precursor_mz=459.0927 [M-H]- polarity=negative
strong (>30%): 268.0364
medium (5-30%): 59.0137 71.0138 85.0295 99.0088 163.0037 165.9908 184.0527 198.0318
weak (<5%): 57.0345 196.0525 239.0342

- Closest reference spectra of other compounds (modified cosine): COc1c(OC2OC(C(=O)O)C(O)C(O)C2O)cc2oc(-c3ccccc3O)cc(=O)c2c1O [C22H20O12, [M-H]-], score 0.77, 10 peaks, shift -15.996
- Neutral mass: 460.1006
- Identify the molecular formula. C22H20O11
- Annotate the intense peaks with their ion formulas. 268.0364 C15H8O5-; 85.0295 C4H5O2-; 59.0137 C2H3O2-
- Which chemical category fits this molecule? Flavonoids / Flavonoid glycosides
- Predicted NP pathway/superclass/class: Shikimates and Phenylpropanoids > Flavonoids > Flavones
- Molecular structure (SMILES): C1(Oc2cc(O)c3c(=O)cc(-c4ccccc4)oc3c2OC)OC(C(=O)O)C(O)C(O)C1O
- Name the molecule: Wogonoside
- Occurrence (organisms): Scutellaria baicalensis, Scutellaria comosa, Scutellaria scandens, Scutellaria prostrata, among others
- Which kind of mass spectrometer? Orbitrap ID-X
- Collision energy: 60% (normalized)
